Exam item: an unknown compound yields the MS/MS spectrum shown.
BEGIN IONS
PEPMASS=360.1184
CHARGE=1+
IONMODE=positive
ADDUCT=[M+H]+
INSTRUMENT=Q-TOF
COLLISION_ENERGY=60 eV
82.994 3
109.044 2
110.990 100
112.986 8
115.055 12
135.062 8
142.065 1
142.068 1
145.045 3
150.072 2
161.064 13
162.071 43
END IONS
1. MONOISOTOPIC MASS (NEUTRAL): 359.1104
2. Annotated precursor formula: C18H19FN3O2S+
3. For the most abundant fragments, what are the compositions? 162.071 C10H9FN+, 115.055 C9H7+, 110.990 C5H3OS+
4. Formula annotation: C18H18FN3O2S
5. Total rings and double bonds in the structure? 11
6. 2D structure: CC(NC(=O)c1cccs1)C(=O)NCCc1c[nH]c2cc(F)ccc12
